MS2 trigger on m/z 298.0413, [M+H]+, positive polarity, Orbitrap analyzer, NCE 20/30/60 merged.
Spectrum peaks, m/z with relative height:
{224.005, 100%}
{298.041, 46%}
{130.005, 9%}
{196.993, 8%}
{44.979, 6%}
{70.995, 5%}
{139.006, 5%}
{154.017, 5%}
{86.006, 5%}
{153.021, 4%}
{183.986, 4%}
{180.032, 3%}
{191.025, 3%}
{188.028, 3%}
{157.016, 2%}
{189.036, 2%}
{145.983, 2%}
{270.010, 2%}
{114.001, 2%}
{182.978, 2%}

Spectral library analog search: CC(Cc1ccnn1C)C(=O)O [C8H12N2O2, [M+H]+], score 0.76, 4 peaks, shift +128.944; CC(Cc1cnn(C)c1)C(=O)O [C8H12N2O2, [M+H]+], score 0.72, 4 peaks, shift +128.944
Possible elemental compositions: C12H12ClN3O2S (+0.5 ppm), C8H2F3N9O (+2.0 ppm), C10H14ClFNO4P (+2.4 ppm); 30 CHNOPSFCl formulas within 5 ppm
Suggest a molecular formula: C12H12ClN3O2S
What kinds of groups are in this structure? ester; pyridine; thiazole; aryl chloride
Putative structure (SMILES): CCOC(=O)Cc1csc(Nc2ccc(Cl)cn2)n1
